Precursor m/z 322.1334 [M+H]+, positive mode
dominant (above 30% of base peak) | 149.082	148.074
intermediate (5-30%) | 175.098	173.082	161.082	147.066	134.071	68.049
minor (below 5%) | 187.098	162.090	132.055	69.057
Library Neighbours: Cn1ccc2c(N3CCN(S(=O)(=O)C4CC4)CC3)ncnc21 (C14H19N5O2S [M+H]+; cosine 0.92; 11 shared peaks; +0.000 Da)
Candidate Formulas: C14H19N5O2S (+0.6 ppm), C9H22F2N3O5P (-1.2 ppm), C11H20FN5O3S (-3.0 ppm), C11H17F6N3O (-4.5 ppm); 22 CHNOPSFCl formulas within 5 ppm
Formula: C14H19N5O2S
Precursor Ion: C14H20N5O2S+
Fragments: 161.082 C8H9N4+, 149.082 C7H9N4+, 148.074 C7H8N4+, 147.066 C7H7N4+, 68.049 C4H6N+
Smiles: Cc1cc2c(N3CCN(S(=O)(=O)C4CC4)CC3)nccn2n1
Instrument: Orbitrap ID-X
Collision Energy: NCE 60%
